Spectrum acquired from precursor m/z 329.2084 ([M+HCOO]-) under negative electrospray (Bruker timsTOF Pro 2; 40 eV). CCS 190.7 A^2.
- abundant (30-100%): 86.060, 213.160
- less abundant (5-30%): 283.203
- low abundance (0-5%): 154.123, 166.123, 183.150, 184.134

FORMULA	C15H28N2O3
FRAGMENTS	283.203 C15H27N2O3-; 213.160 C11H21N2O2-; 184.134 C10H18NO2-; 183.150 C10H19N2O-; 166.123 C10H16NO-; 154.123 C9H16NO-; 86.060 C4H8NO-
SMILES	CCCC(=O)NCC1(CNC(=O)CCC)CCOCC1
